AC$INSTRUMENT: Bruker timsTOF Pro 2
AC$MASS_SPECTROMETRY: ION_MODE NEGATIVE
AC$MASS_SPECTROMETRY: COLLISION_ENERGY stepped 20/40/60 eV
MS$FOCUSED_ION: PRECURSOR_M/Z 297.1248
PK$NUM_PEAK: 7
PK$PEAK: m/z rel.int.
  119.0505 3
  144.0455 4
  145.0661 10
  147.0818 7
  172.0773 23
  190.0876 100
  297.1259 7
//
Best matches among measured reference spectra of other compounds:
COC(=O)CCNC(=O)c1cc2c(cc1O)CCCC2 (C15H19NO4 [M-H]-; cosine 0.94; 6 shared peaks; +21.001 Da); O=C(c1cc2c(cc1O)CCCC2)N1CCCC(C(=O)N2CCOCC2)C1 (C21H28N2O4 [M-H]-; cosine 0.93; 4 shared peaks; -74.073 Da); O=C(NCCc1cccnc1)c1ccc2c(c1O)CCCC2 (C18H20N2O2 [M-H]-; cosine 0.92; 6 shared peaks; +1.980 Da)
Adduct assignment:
[M-H]-
Neutral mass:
298.1317
Give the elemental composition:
C17H18N2O3
Fragment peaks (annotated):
190.0876 C11H12NO2-; 172.0773 C11H10NO-; 147.0818 C10H11O-; 145.0661 C10H9O-; 144.0455 C9H6NO-
Fragment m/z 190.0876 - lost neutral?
C6H5NO
Substructure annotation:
amide, phenol, benzene ring, pyridine
Propose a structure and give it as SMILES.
C1CCCc2ccc(C(=O)NCc3ccc(O)nc3)c(O)c21
